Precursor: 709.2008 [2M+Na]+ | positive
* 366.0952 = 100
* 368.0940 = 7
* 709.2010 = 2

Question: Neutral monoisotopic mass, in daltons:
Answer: 343.1054
Question: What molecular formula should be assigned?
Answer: C16H19F2NO3S
Question: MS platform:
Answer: Bruker timsTOF Pro 2
Question: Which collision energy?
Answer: 20/40/60 eV combined
Question: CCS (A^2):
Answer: 258.9
